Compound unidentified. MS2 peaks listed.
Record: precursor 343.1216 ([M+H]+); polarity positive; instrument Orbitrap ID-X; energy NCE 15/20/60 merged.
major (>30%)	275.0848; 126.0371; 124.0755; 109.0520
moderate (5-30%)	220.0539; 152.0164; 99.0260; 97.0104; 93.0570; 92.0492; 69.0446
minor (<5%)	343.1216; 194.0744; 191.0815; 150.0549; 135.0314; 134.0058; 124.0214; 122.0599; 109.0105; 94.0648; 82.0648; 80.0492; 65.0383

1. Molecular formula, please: C17H18N4O2S
2. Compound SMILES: COc1ccccc1NC(=O)NCC(c1cccs1)n1cccn1
